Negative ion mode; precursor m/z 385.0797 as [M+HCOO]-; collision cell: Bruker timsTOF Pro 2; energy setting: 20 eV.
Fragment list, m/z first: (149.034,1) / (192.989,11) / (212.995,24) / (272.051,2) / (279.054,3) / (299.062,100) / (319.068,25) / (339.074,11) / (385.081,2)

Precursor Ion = C12H16F3N4O5S-
Fragments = 339.074 C11H14F3N4O3S-, 319.068 C11H13F2N4O3S-, 299.062 C11H12FN4O3S-, 192.989 C5H3F2N2O2S-
Neutral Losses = CH2O2 (formic acid from the adduct) to 339.074
Formula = C11H15F3N4O3S
Rdbe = 5
Groups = lactam; sulfonamide; piperazine; pyrazole; trifluoromethyl
Smiles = CCC1C(=O)NCCN1S(=O)(=O)c1cnn(CC(F)(F)F)c1
